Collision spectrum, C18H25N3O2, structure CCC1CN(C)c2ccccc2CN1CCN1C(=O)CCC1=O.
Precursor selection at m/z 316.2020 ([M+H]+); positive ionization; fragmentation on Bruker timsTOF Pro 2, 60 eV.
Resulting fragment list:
91.0543 / 66 [C7H7+], 118.0653 / 92 [C8H8N+], 120.0807 / 43 [C8H10N+], 126.0554 / 81 [C6H8NO2+], 132.0810 / 53 [C9H10N+], 134.0970 / 100 [C9H12N+], 144.0812 / 65 [C10H10N+], 158.0968 / 42 [C11H12N+]
CCS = 173.2
